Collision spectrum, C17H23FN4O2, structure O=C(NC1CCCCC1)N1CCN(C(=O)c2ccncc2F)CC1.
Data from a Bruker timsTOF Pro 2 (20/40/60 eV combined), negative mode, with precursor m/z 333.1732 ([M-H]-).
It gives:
208.0892(100) 96.0251(91) 111.0552(10) 333.1784(5) 261.1704(4) 209.0213(3)
Collision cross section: 186.3
